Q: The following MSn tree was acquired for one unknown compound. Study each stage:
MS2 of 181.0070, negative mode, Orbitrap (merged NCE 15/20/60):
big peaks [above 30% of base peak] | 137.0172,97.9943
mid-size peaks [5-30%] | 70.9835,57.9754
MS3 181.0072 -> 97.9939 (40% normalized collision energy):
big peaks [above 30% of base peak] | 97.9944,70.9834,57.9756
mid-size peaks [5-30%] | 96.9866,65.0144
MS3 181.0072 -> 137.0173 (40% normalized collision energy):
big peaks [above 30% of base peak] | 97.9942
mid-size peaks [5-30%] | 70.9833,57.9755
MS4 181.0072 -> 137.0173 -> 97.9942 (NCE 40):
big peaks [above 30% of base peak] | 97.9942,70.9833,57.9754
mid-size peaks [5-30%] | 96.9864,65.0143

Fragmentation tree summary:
C7H5N2O2S- -(CO2)-> C6H5N2S- -(C3H3)-> C3H2N2S-
Question: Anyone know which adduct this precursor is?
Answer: [M-H]-
Question: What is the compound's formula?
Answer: C7H6N2O2S
Question: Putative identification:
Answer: 3-Methylimidazo[2,1-b]thiazole-2-carboxylic acid
Question: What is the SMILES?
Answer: Cc1c(C(=O)O)sc2nccn12
